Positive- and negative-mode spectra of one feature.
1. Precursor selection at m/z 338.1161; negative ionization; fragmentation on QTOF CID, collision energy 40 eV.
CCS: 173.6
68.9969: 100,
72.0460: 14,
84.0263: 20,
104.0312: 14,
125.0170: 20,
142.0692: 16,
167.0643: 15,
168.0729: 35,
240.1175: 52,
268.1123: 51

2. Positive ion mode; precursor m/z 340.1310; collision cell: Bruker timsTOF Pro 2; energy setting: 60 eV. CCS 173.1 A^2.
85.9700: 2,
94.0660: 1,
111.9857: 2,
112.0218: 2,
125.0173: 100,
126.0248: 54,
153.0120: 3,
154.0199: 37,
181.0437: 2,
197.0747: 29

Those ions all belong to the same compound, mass 339.1234 from 338.1161 as [M-H]-, 339.1237 from 340.1310 as [M+H]+.
- Best-fit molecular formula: C13H20F3N3O2S
- Fragmentation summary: from the [M+H]+ precursor, 197.0747 C9H13N2OS+, 153.0120 C6H5N2OS+, 126.0248 C5H6N2S+, 125.0173 C5H5N2S+
- In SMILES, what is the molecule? Cc1nc(CC(C)C)c(NC(=O)N(C)CC(O)C(F)(F)F)s1
